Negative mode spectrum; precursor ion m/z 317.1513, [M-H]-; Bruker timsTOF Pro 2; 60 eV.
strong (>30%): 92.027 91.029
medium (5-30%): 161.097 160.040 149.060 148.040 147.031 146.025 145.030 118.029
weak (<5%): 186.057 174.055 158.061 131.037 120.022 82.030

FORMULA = C17H22N2O4
SMILES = NC(=O)C1(O)CCN(C(=O)c2cccc(OC3CCCC3)c2)C1
